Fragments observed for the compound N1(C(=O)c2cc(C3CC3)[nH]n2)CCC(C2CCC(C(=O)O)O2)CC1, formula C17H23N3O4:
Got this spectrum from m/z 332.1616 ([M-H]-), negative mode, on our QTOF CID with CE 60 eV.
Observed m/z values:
(85.0297 23%) [C4H5O2-]; (107.0588 10%); (107.0620 50%) [C6H7N2-]; (123.0813 14%) [C8H11O-]; (132.0528 9%); (132.0572 5%) [C7H6N3-]; (177.0662 8%); (198.1142 100%) [C10H16NO3-].
